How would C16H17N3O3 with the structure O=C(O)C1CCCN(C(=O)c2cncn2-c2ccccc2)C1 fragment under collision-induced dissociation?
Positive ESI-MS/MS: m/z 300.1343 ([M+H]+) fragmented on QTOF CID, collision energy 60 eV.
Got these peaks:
+++ over 30% at m/z 116.050, 171.056 [C10H7N2O+].
++ 5 to 30% at m/z 77.039 [C6H5+], 84.081 [C5H10N+], 89.039, 91.055, 104.050, 118.066, 128.050 [C9H6N+], 143.061 [C9H7N2+], 145.076 [C9H9N2+].
+ up to 5% at m/z 82.065 [C5H8N+], 94.040 [C4H4N3+], 95.025 [C4H3N2O+], 144.045, 157.076.
Ion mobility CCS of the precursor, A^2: 166.1
